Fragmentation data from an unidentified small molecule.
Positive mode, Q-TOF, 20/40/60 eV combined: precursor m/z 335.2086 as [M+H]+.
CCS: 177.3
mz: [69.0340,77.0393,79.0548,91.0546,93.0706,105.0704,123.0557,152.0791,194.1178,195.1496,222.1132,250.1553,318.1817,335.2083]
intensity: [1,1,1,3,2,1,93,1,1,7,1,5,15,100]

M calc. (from [M+H]+): 335.2086 - 1.0073 = 334.2013 Da
20 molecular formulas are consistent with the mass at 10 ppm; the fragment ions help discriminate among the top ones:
C17H26N4O3 +2.5 ppm, 97%
C11H27N8O2P +5.6 ppm, 87%
C10H23FN10O2 +7.1 ppm, 85%
Fragment-based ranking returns C17H26N4O3; error = +2.5 ppm, RDBE = 7.
Given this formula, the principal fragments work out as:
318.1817 C17H24N3O3+, loss of ammonia (H3N)
250.1553 C13H20N3O2+, loss of C4H7NO
195.1496 C11H19N2O+, loss of C6H8N2O2
123.0557 C6H7N2O+, loss of C11H20N2O2
Annotated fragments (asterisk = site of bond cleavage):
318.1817 *C(=O)C1CCOC1CC1CCN(C(=O)c2cc(C)nn2C)CC1
250.1553 *OC(*)CC1CCN(C(=O)c2cc(C)nn2C)CC1
123.0557 *C(=O)c1cc(C)nn1C
These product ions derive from Cc1cc(C(=O)N2CCC(CC3OCCC3C(N)=O)CC2)n(C)n1, molecular formula C17H26N4O3.
